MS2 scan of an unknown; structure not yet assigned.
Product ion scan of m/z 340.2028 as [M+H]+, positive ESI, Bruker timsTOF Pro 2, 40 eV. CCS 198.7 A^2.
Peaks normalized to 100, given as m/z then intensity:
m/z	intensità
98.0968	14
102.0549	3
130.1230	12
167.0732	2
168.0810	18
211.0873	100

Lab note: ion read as [M+H]+, so M = 340.2028 - 1.0073 = 339.1955 Da.
Accurate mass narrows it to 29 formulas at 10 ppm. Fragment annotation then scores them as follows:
C11H27FN7O2P +2.2 ppm, 99%
C20H25N3O2 +2.5 ppm, 100%
C10H23F2N9O2 +3.7 ppm, 99%
Equal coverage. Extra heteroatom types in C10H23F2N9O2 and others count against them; C20H25N3O2 stands (+2.5 ppm, RDBE 10).
The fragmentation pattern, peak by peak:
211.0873 C13H11N2O+, loss of C7H15NO
168.0810 C12H10N+, loss of C8H16N2O2
130.1230 C7H16NO+, loss of C13H10N2O
98.0968 C6H12N+, loss of C14H14N2O2
Fragment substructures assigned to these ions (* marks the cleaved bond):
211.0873 *C(=O)NCc1ccc(-c2cccnc2)cc1
168.0810 *Cc1ccc(-c2cccnc2)cc1
130.1230 *N1CCCC(COC)C1
98.0968 *CC1CCCN(*)C1
Final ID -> COCC1CCCN(C(=O)NCc2ccc(-c3cccnc3)cc2)C1 | C20H25N3O2
